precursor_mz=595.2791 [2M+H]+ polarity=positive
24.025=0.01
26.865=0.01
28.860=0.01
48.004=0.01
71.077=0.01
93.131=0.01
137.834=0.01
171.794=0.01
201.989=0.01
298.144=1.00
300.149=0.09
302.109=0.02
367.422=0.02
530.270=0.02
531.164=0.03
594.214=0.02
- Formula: C18H19NO3
- Structure, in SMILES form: CC1(C(=O)O)CCN(C(=O)Cc2cccc3ccccc23)C1
- Which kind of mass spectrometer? Bruker timsTOF Pro 2
- Energy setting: stepped 20/40/60 eV
- CCS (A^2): 226.8
